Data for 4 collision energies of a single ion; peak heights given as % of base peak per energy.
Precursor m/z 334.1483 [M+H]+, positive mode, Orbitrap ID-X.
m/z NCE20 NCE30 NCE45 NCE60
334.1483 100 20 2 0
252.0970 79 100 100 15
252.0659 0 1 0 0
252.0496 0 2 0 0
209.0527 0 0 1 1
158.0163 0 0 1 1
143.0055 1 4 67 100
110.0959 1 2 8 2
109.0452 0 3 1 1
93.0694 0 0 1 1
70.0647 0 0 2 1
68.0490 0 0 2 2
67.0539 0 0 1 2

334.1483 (C18H22ClFN3+) dominates at low energy and 143.0055 (C7H5ClF+) at high energy.
- Fragment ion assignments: 252.0970 C14H16ClFN+, 143.0055 C7H5ClF+
- What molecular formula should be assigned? C18H21ClFN3
- Propose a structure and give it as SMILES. Cc1cnn(C2CC3CCC(C2)N3Cc2c(F)cccc2Cl)c1
